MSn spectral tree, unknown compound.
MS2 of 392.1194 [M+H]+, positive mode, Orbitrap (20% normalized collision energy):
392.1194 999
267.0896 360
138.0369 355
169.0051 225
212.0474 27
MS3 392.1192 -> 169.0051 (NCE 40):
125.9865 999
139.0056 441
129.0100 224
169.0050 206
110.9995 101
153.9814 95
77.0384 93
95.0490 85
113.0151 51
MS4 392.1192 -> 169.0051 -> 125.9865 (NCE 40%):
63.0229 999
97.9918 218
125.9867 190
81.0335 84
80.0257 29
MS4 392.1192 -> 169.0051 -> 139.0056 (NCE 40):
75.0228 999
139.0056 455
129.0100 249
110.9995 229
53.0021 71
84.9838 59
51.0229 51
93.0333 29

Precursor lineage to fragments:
C19H23ClN3O2S+ -(C11H17N3S)-> C8H6ClO2+ -(C2H3O)-> C6H3ClO+
1. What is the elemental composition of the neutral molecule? C19H22ClN3O2S
2. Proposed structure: COc1ccc(Cl)cc1C(=O)N1CCN(Cc2nc(C3CC3)cs2)CC1
